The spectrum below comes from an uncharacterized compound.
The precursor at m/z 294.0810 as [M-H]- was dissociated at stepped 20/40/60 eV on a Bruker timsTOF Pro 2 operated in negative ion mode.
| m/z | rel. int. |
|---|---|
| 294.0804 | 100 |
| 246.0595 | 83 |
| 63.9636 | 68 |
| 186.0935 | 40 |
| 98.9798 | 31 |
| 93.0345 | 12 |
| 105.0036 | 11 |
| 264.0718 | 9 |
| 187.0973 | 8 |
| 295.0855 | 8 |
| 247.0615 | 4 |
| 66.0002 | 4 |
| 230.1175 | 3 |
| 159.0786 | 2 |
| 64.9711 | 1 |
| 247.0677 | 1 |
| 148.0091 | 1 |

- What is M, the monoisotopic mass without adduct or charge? 295.0878
- Formula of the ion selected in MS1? C14H16NO4S-
- Annotate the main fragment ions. 246.0595 C13H12NO2S-, 186.0935 C12H12NO-, 98.9798 C3HNOS-, 93.0345 C6H5O-, 63.9636 O2S-
- Calculated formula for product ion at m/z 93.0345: C6H5O-
- Neutral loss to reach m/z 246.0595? CH4O2
- What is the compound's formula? C14H17NO4S
- IHD? 7
- Can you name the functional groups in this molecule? amide; benzene ring
- What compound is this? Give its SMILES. O=C(NC1CCCOc2ccccc21)C1CS(=O)(=O)C1
